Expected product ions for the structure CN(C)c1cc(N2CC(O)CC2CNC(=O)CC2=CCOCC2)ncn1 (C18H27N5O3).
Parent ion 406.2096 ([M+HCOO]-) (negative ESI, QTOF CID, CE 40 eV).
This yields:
• 110.062 <32> <C6H8NO->
• 120.045 <11> <C7H6NO->
• 150.090 <12>
• 150.101 <11>
• 179.093 <100> <C8H11N4O->
• 189.114 <13> <C10H13N4->
• 312.183 <71> <C17H22N5O->
• 330.195 <53> <C17H24N5O2->
CCS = 199.9
